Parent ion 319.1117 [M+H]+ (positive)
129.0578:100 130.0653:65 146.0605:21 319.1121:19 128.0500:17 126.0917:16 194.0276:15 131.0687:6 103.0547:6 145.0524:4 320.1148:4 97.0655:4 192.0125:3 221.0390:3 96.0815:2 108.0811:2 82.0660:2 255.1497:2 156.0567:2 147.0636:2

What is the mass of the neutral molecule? 318.1038. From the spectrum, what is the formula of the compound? C16H18N2O3S. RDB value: 9. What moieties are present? sulfonamide; benzene ring; pyridine; pyrrolidine. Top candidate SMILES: O=S(=O)(c1cccc2ccncc12)N1CCC2(CCOC2)C1. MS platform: Bruker timsTOF Pro 2. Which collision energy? 40 eV. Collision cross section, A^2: 173.7.
